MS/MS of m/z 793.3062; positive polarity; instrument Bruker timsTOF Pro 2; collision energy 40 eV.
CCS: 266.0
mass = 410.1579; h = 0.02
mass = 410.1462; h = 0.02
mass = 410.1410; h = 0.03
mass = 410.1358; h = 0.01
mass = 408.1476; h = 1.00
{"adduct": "[2M+Na]+", "neutral_mass": "385.1572", "formula": "C19H23N5O2S"}
